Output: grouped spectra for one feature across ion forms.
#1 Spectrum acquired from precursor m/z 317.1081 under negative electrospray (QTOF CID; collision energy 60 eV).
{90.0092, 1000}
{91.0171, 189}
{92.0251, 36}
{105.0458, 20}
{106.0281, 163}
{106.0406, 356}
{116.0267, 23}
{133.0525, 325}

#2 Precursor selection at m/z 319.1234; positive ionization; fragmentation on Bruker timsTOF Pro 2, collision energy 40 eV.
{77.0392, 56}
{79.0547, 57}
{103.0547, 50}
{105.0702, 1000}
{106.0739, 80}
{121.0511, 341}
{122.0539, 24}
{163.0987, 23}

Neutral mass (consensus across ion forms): 318.1154 from 317.1081 as [M-H]-; 318.1161 from 319.1234 as [M+H]+
Chemical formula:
C15H18N4O2S
For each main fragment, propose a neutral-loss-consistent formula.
from the [M+H]+ precursor, 105.0702 C8H9+; 103.0547 C8H7+; 79.0547 C6H7+; 77.0392 C6H5+
SMILES:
Cc1cccc(CS(=O)(=O)Nc2nn(C(C)C)cc2C#N)c1
Which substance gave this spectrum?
N-[4-cyano-1-(propan-2-yl)-1H-pyrazol-3-yl]-1-(3-methylphenyl)methanesulfonamide
